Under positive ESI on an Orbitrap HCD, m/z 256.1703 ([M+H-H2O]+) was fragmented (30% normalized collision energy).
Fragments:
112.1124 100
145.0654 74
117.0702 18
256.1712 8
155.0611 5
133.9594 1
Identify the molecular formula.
C17H23NO2
Fragmentation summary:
145.0654 C10H9O+, 117.0702 C9H9+, 112.1124 C7H14N+
SMILES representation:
CC(C)(O)C1CCCN1C(=O)C1CC1c1ccccc1
